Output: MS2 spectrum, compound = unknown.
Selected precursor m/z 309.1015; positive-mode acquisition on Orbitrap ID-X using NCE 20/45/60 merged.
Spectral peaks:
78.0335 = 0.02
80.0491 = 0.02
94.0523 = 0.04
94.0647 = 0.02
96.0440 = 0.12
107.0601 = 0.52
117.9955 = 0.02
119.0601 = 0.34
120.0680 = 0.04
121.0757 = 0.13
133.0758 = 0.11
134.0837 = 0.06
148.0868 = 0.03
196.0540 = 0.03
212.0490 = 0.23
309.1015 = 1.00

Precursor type [M+H]+; M(neutral) = 309.1015 - 1.0073 = 308.0942 Da.
27 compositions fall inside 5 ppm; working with C13H16N4O3S (-0.3 ppm; RDBE 8).
Fragment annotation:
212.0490 C8H10N3O2S+, loss of C5H7NO
134.0837 C8H10N2+, loss of C5H7N2O3S
133.0758 C8H9N2+, loss of C5H8N2O3S
121.0757 C7H9N2+, loss of C6H8N2O3S
119.0601 C7H7N2+, loss of C6H10N2O3S
107.0601 C6H7N2+, loss of C7H10N2O3S
96.0440 C5H6NO+, loss of C8H11N3O2S
Structural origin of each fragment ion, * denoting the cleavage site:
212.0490 *S(=O)(=O)NC1CN(c2ccccn2)C1
134.0837 *C1CN(c2ccccn2)C1
133.0758 *C1CN(c2ccccn2)C1
121.0757 *CN(C*)c1ccccn1
Candidate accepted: Cc1noc(C)c1S(=O)(=O)NC1CN(c2ccccn2)C1, C13H16N4O3S.
